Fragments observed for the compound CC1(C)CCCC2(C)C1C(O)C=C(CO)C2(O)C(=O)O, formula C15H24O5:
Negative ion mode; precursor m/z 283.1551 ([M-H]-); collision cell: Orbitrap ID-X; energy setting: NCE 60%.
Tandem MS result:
strong (>30%): 203.1433 [C14H19O-] 188.1201 [C13H16O-]
medium (5-30%): 203.1072 [C13H15O2-] 221.1538 [C14H21O2-] 187.1124 [C13H15O-] 191.1436 [C13H19O-] 175.1123 [C12H15O-] 205.1226 [C13H17O2-] 151.1125 [C10H15O-] 219.1382 [C14H19O2-] 220.1095 [C13H16O3-] 207.1383 [C13H19O2-] 107.0500 [C7H7O-] 44.9978 [CHO2-] 177.1280 [C12H17O-] 121.0656 [C8H9O-]
